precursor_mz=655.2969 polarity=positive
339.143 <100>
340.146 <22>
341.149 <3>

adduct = [2M+Na]+
formula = C16H20N4O3
instrument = Bruker timsTOF Pro 2
collision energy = 20 eV
ccs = 250.2
